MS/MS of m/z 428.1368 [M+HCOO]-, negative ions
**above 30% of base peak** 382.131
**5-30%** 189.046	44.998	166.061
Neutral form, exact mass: 383.1394. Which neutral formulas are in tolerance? C19H18FN5O3 (-2.0 ppm), C21H22ClN3O2 (-3.8 ppm), C13H24Cl2FN7O (-4.6 ppm); 52 CHNOPSFCl formulas within 5 ppm. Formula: C19H18FN5O3. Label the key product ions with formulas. 382.131 C19H17FN5O3-; 166.061 C7H8N3O2-. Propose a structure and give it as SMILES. Cc1cc(=O)n(CC(=O)NCCn2nc(-c3ccc(F)cc3)ccc2=O)cn1. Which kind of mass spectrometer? Orbitrap ID-X. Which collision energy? 15% (normalized).
